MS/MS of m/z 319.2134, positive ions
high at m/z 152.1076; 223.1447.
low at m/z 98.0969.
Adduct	[M+H]+
Neutral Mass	318.2056
Candidate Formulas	C10H26N10S (-0.4 ppm), C17H26N4O2 (+1.7 ppm), C15H31N2O3P (-3.5 ppm), C16H31ClN2O2 (-4.0 ppm), C12H24F2N8 (-9.7 ppm); 13 CHNOPSFCl formulas within 10 ppm
Formula	C17H26N4O2
Fragments	223.1447 C12H19N2O2+, 152.1076 C9H14NO+, 98.0969 C6H12N+
Smiles	c1c(C)nn(CC2CCCCN2C(=O)C2CCC(=O)NC2)c1C
Instrument	Bruker timsTOF Pro 2
Collision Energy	40 eV
Ccs	172.2
